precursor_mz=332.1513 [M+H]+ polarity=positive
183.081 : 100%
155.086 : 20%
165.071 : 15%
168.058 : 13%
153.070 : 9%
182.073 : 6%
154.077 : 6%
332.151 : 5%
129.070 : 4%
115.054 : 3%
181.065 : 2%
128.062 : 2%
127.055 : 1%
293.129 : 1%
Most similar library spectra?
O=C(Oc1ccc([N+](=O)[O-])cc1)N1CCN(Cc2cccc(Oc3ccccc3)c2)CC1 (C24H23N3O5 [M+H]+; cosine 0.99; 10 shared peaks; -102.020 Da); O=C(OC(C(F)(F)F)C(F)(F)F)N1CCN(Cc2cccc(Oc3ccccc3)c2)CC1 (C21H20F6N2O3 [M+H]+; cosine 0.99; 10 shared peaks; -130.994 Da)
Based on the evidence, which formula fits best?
C19H17N5O
Resolved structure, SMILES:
Cc1cc(NCc2cccc(Oc3ccccc3)c2)n2ncnc2n1
MS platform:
Bruker timsTOF Pro 2
CE:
40 eV
CCS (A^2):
182.0
